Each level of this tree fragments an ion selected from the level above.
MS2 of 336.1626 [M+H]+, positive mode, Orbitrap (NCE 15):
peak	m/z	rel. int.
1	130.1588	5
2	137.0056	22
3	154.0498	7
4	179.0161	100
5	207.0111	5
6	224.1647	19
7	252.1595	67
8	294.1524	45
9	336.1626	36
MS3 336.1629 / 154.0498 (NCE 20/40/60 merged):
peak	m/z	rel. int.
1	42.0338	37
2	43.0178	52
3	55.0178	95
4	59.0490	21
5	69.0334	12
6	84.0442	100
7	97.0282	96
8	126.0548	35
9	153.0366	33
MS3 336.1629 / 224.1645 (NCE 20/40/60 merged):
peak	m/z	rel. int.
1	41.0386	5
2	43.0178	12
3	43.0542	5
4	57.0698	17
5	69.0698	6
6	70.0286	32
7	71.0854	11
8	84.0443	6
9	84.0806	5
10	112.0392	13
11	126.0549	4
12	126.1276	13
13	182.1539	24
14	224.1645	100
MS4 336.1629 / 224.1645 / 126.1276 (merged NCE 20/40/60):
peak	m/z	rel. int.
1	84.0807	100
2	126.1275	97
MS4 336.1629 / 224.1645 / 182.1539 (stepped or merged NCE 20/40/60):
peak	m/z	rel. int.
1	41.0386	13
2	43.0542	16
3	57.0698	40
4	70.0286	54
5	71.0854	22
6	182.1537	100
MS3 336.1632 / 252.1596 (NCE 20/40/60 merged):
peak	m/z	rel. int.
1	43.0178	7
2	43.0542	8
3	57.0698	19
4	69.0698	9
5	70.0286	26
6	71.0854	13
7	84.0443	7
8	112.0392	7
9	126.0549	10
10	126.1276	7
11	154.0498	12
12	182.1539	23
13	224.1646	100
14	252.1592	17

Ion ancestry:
C18H26NO3S+, minus C11H18S gives C7H8NO3+
C18H26NO3S+, minus C5H4OS gives C13H22NO2+, minus C5H6O2 gives C8H16N+
C18H26NO3S+, minus C5H4OS gives C13H22NO2+, minus C2H2O gives C11H20NO+
C18H26NO3S+, minus C4H4S gives C14H22NO3+
{"formula": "C18H25NO3S", "name": "4-acetyl-1-(2-ethylhexyl)-3-hydroxy-5-(2-thienyl)-1,5-dihydro-2H-pyrrol-2-one", "smiles": "c1ccc(C2C(C(C)=O)=C(O)C(=O)N2CC(CC)CCCC)s1"}
